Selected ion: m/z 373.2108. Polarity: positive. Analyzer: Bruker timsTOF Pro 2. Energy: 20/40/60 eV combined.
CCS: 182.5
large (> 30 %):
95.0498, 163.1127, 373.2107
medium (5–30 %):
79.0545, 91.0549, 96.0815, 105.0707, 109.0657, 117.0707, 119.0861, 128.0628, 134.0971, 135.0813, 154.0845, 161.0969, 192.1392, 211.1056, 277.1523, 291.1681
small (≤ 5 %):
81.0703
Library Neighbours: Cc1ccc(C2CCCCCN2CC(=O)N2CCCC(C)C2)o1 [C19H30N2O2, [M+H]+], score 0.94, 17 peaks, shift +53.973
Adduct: [M+H]+
Neutral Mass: 372.2025
Formula: C19H27F3N2O2
Smiles: Cc1ccc(C2CCCCCN2CC(=O)N2CCCC(C(F)(F)F)C2)o1
